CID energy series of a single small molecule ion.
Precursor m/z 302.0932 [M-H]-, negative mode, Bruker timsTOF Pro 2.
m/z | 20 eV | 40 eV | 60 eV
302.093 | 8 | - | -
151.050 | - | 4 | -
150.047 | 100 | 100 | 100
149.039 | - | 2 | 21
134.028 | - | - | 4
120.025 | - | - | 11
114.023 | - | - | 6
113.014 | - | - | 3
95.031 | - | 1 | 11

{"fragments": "150.047 C7H5FN3-, 120.025 C7H3FN-", "formula": "C13H13F4N3O", "smiles": "CC(C)(CC(=O)Nc1n[nH]c2cc(F)ccc12)C(F)(F)F"}
